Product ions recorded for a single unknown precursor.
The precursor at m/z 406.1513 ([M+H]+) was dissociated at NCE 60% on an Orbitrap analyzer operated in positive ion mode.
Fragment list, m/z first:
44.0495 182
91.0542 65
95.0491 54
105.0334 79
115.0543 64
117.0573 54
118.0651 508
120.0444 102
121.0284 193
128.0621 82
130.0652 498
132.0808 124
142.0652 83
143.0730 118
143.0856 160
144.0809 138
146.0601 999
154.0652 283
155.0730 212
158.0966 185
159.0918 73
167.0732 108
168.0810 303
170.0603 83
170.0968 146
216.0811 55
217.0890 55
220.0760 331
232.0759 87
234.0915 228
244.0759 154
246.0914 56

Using [M+H]+, the arithmetic 406.1513 - 1.0073 gives 405.1440 Da for M.
67 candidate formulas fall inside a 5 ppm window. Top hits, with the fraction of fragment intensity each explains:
C12H21FN9O4P +0.5 ppm, 100%
C21H19N5O4 +0.8 ppm, 100%
C18H20FN5O5 -2.0 ppm, 94%
C16H20ClN9O2 +2.9 ppm, 98%
Tied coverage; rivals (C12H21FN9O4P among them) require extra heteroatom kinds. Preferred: C21H19N5O4, +0.8 ppm, RDBE 15.
Here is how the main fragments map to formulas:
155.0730 C11H9N+, loss of C10H11N4O4
154.0652 C11H8N+, loss of C10H12N4O4
144.0809 C10H10N+, loss of C11H10N4O4
132.0808 C9H10N+, loss of C12H10N4O4
130.0652 C9H8N+, loss of C12H12N4O4; indolylmethyl (quinolinium)
118.0651 C8H8N+, loss of C13H12N4O4
44.0495 C2H6N+, loss of C19H14N4O4
Final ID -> CC(C(=O)NC(Cc1c[nH]c2ccccc12)C(=O)O)n1nnc2ccccc2c1=O | C21H19N5O4
